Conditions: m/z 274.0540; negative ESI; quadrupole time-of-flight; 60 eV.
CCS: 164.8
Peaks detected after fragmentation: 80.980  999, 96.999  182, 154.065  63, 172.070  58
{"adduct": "[M-H]-", "neutral_mass": "275.0616", "formula": "C14H13NO3S", "smiles": "c1c(C)ccc(C)c1C(=O)Nc1cc(C(=O)O)cs1"}
